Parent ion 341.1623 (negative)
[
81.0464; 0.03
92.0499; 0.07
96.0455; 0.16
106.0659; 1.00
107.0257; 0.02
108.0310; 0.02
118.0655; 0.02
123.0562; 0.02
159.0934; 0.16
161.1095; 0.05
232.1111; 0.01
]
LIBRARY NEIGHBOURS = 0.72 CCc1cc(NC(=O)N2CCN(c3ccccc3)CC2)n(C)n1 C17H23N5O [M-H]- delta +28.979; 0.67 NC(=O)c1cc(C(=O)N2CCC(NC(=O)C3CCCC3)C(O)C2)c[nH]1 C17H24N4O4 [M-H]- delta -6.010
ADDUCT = [M-H]-
NEUTRAL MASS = 342.1692
FORMULA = C18H22N4O3
FRAGMENTS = 161.1095 C10H13N2-; 159.0934 C10H11N2-; 106.0659 C7H8N-; 96.0455 C5H6NO-; 92.0499 C6H6N-
SMILES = Cc1noc(C)c1CNC(=O)C(=O)N1CCN(c2ccccc2)CC1
INSTRUMENT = Bruker timsTOF Pro 2
COLLISION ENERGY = 40 eV
CCS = 188.5
